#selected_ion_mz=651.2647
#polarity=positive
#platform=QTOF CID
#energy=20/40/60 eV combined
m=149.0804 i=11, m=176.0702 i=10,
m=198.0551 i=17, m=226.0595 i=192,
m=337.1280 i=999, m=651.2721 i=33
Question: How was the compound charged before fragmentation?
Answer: [2M+Na]+
Question: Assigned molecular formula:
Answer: C16H18N4O3
Question: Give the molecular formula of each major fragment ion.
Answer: 337.1280 C16H18N4NaO3+; 226.0595 C10H9N3NaO2+
Question: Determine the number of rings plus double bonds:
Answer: 10
Question: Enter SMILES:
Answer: O=C(O)C1CCCCN1C(=O)Cn1cc(-c2ccccc2)nn1
Question: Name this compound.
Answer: (2R)-1-[2-(4-phenyl-1H-1,2,3-triazol-1-yl)acetyl]piperidine-2-carboxylic acid
